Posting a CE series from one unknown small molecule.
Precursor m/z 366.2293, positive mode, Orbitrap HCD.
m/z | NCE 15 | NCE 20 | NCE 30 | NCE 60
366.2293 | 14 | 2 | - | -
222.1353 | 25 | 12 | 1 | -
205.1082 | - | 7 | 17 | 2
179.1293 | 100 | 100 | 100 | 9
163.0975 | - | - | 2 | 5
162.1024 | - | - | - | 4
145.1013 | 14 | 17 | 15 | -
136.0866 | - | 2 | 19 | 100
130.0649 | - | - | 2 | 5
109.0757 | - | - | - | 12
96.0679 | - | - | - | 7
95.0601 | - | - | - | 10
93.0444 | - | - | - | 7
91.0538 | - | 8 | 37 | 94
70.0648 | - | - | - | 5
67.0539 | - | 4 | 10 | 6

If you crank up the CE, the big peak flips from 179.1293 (C9H15N4+) to 136.0866 (C7H10N3+).
- Note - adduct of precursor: [M+H]+
- Exercise: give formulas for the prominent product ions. 222.1353 C10H16N5O+, 205.1082 C10H13N4O+, 179.1293 C9H15N4+, 145.1013 C11H13+, 136.0866 C7H10N3+, 109.0757 C6H9N2+, 91.0538 C7H7+, 67.0539 C5H7+
- Provide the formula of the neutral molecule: C21H27N5O
- What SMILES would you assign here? C=CCCC(NC(=O)N1CCN(c2nccnc2C)CC1)c1ccccc1
